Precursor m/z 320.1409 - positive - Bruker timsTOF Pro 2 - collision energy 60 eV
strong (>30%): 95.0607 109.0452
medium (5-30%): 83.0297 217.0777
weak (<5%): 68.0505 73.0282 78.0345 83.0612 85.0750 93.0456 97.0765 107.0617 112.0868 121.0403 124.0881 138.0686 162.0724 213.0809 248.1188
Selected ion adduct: [M+H]+
Which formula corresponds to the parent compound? C16H18FN3O3
Compound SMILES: Cc1nn(CCC(=O)O)c(C)c1NC(=O)Cc1cccc(F)c1
Known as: 3-{4-[2-(3-fluorophenyl)acetamido]-3,5-dimethyl-1H-pyrazol-1-yl}propanoic acid
